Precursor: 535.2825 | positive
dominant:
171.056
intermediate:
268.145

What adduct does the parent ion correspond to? [2M+H]+. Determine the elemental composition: C16H17N3O. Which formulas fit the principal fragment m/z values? 268.145 C16H18N3O+; 171.056 C10H7N2O+. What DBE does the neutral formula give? 10. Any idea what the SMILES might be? O=C(c1ccccc1-n1cccn1)N1C2CCC1CC2. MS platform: Bruker timsTOF Pro 2. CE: 40 eV. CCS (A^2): 219.6.
